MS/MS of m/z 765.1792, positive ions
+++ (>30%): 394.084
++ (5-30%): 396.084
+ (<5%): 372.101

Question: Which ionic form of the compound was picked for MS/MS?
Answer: [2M+Na]+
Question: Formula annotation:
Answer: C18H17N3O4S
Question: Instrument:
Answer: Bruker timsTOF Pro 2
Question: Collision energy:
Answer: 20/40/60 eV combined
Question: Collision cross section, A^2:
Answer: 255.6
